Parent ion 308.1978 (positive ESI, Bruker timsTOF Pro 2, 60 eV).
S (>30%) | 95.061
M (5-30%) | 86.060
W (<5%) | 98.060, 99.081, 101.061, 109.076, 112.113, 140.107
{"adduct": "[M+H]+", "neutral_mass": "307.1896", "candidate_formulas": "C9H25N9OS (+0.8 ppm), C16H25N3O3 (+3.0 ppm), C14H27F2N3S (+3.7 ppm), C11H26ClN7O (+5.8 ppm), C16H25F4N (-5.8 ppm); 14 CHNOPSFCl formulas within 10 ppm", "formula": "C16H25N3O3", "fragments": "109.076 C6H9N2+; 101.061 C5H9O2+; 95.061 C5H7N2+; 86.060 C4H8NO+", "groups": "ester, amide, methoxy, pyrrolidine, pyrazole", "name": "methyl (2S,3S)-1-[3-(1-methyl-1H-pyrazol-4-yl)propanoyl]-2-(propan-2-yl)pyrrolidine-3-carboxylate", "smiles": "COC(=O)C1CCN(C(=O)CCc2cnn(C)c2)C1C(C)C"}
